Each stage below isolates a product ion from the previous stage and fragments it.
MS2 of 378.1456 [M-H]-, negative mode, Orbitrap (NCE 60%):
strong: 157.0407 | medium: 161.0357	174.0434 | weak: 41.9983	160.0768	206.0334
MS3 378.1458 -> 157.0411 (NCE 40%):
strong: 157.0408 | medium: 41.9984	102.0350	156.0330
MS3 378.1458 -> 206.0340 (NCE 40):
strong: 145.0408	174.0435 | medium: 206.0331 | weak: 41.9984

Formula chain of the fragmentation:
C21H20N3O4- -(C12H15NO3)-> C9H5N2O-
Question: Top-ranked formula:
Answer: C21H21N3O4
Question: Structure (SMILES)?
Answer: COc1ccc(C2CCCN2C(=O)Cn2c(=O)[nH]c3ccccc3c2=O)cc1
